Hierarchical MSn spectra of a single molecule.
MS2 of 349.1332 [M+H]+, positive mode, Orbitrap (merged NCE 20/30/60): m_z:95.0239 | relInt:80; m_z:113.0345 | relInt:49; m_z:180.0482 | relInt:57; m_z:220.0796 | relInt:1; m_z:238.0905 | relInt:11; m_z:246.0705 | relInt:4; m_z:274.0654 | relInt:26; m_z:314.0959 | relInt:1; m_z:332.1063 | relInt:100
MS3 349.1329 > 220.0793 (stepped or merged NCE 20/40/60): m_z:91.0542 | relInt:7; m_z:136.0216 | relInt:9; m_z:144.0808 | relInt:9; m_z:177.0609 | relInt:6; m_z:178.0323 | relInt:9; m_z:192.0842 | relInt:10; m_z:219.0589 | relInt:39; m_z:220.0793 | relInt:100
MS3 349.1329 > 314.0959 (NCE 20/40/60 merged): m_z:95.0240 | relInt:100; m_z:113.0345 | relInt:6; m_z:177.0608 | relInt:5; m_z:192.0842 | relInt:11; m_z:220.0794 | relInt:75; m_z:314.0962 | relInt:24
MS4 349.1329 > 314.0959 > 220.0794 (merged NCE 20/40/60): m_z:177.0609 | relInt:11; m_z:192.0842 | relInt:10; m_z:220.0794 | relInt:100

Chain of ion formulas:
C16H21N4O3S+ -(C4H7N3O2)-> C12H14NOS+
C16H21N4O3S+ -(H5NO)-> C16H16N3O2S+ -(C4H2N2O)-> C12H14NOS+
What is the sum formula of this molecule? C16H20N4O3S. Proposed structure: CC1(C)Cc2c(sc(NC(=O)c3ccn[nH]3)c2C(N)=O)C(C)(C)O1.
